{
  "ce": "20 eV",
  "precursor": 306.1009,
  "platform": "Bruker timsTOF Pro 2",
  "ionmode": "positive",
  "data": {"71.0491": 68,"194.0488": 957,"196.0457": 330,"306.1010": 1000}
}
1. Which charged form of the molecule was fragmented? [M+H]+
2. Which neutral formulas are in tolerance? C11H17FN3O4P (-1.5 ppm), C15H16ClN3O2 (+1.7 ppm), C9H17F2NO8 (+4.6 ppm), C8H21ClFN5S2 (+8.3 ppm); 50 CHNOPSFCl formulas within 10 ppm
3. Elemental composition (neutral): C15H16ClN3O2
4. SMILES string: O=C(CC1CCCO1)Nc1cnn(-c2ccccc2Cl)c1
